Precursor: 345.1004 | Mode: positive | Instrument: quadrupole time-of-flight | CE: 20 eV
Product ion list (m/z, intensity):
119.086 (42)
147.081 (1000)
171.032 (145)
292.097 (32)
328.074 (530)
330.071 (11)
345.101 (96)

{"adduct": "[M+H]+", "formula": "C18H17ClN2O3", "groups": "amide, benzene ring, aryl chloride", "smiles": "Cc1cc2c(cc1C)C(C(=O)Nc1cc(C(N)=O)ccc1Cl)CO2"}
